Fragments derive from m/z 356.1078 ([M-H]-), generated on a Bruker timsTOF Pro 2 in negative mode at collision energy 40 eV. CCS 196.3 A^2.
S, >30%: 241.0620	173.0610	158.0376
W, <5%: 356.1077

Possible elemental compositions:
C18H19N3O3S (+1.0 ppm), C12H21ClF5NO3 (+5.8 ppm), C16H18F3N3OS (+7.9 ppm); 85 CHNOPSFCl formulas within 10 ppm
State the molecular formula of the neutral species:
C18H19N3O3S
Rings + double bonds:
11
Best-matching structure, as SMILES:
CCc1ccc2oc(C(=O)Nc3nnc(CC(C)C)s3)cc(=O)c2c1
